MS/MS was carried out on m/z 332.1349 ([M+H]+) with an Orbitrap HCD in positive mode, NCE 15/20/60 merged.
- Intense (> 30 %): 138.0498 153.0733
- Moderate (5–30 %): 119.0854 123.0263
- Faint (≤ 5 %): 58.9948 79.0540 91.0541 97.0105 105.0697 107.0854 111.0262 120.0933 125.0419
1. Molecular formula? C15H25NO3S2
2. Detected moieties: alcohol; secondary amine; thiophene
3. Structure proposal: CC(C)(C)c1ccc(CNCC2(O)CCS(=O)(=O)CC2)s1
